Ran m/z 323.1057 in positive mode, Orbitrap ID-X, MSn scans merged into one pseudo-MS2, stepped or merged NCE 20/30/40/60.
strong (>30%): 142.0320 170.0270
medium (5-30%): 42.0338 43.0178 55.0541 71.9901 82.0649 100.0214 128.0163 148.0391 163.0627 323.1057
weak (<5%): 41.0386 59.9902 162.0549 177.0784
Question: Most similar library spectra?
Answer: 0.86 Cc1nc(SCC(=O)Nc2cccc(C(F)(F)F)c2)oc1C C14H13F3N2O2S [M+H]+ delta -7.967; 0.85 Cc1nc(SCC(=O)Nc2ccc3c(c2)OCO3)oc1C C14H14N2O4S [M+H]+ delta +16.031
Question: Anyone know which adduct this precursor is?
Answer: [M+H]+
Question: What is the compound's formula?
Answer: C15H18N2O4S
Question: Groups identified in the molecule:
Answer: amide, methoxy, thioether, benzene ring
Question: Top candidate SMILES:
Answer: COc1ccc(NC(=O)CSc2nc(C)c(C)o2)cc1OC
Question: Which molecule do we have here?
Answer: N-(3,4-dimethoxyphenyl)-2-[(4,5-dimethyl-1,3-oxazol-2-yl)sulfanyl]acetamide
